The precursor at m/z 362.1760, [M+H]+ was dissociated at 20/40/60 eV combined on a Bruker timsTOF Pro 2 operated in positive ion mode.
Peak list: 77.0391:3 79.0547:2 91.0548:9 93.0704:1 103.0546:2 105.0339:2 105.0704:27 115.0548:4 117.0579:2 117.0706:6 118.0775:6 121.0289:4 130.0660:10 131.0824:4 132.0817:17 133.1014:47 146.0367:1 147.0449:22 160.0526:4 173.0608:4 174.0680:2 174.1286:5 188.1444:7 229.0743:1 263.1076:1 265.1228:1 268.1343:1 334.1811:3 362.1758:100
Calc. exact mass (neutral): 361.1678. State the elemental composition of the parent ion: C23H24NO3+. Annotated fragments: 188.1444 C13H18N+, 174.1286 C12H16N+, 147.0449 C9H7O2+, 133.1014 C10H13+, 118.0775 C9H10+, 117.0706 C9H9+, 105.0704 C8H9+, 91.0548 C7H7+. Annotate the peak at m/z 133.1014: C10H13+. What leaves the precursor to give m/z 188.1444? C10H6O3. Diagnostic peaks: 91.0548 = benzyl/tropylium, 77.0391 = phenyl. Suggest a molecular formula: C23H23NO3. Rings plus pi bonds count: 13. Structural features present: amide; benzene ring. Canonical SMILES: CC(C)c1ccc(CN(C(=O)c2cc(=O)c3ccccc3o2)C2CC2)cc1.
